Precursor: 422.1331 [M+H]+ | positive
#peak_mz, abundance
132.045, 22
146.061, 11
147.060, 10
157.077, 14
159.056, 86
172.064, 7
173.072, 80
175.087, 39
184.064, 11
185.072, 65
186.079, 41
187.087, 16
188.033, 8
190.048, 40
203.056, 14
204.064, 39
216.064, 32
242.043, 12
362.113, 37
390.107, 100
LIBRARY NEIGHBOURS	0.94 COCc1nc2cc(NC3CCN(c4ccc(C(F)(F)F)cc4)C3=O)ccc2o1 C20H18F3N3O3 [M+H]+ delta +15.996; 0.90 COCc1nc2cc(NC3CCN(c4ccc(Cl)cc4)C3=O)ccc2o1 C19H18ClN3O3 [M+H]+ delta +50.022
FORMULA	C20H18F3N3O4
NEUTRAL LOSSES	CH4O (methanol) to 390.107
GROUPS	lactam; methoxy; aniline nitrogen; benzene ring; trifluoromethyl
SMILES	n1c(COC)oc2ccc(NC3CCN(c4cccc(OC(F)(F)F)c4)C3=O)cc12
INSTRUMENT	Bruker timsTOF Pro 2
COLLISION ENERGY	40 eV
CCS	204.0
